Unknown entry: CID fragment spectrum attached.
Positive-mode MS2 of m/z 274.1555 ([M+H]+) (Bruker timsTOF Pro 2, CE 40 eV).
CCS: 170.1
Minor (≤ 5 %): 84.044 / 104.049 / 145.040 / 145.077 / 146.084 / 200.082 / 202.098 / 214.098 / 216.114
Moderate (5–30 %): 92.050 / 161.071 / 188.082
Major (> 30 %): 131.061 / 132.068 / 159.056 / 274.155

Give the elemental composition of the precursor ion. C15H20N3O2+
Label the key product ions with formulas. 159.056 C9H7N2O+; 132.068 C8H8N2+; 131.061 C8H7N2+
Determine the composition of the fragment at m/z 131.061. C8H7N2+
Which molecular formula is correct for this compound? C15H19N3O2
Double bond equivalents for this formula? 8
Translate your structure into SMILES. CC1CN(C(=O)c2ccc3c(c2)ncn3C)CCCO1
